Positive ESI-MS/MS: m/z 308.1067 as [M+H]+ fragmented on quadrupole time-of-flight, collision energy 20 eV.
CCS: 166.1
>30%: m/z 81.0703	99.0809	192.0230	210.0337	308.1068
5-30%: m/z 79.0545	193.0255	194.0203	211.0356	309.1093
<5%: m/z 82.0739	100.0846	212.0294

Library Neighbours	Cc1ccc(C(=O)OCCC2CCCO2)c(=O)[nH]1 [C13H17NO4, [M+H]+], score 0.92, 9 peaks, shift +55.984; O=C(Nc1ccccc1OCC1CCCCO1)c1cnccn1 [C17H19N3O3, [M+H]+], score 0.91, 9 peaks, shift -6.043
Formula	C14H17N3O3S
Fragments	210.0337 C8H8N3O2S+; 192.0230 C8H6N3OS+; 99.0809 C6H11O+; 81.0703 C6H9+; 79.0545 C6H7+
Smiles	Cn1cc(-c2nc(C(=O)OCC3CCCOC3)cs2)cn1
